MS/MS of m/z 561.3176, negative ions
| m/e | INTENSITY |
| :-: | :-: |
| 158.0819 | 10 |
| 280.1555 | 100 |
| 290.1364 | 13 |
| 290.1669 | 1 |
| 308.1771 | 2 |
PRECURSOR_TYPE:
[2M-H]-
What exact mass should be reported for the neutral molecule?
281.1627
Write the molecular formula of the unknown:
C15H23NO4
Identify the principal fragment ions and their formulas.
280.1555 C15H22NO4-, 158.0819 C7H12NO3-
Annotated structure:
COC1CC(CC(=O)O)N(C(=O)CC2=CCCCC2)C1
Which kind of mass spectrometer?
Bruker timsTOF Pro 2
Energy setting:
20 eV
Collision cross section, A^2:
231.1
